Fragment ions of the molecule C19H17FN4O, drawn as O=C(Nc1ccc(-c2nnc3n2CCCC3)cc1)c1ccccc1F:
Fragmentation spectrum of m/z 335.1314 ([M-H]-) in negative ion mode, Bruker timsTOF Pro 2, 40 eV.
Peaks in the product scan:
Strong:
211.063 [C11H7N4O-] 95.030 [C6H4F-]
Medium:
239.096 75.025 [C6H3-]
Weak:
335.129 [C19H16FN4O-]
CCS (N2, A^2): 191.1
